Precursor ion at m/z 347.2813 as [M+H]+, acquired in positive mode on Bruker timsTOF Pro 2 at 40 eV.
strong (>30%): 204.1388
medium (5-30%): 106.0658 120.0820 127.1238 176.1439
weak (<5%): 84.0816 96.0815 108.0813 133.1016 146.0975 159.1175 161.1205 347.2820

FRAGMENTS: 204.1388 C13H18NO+; 176.1439 C12H18N+; 127.1238 C7H15N2+; 120.0820 C8H10N+; 106.0658 C7H8N+
FORMULA: C20H34N4O
RDBE: 6
GROUPS: amide, tertiary amine, aniline nitrogen, benzene ring, piperazine
SMILES: Cc1c(NCC(C)(C)C)cccc1C(=O)NCC1CN(C)CCN1C
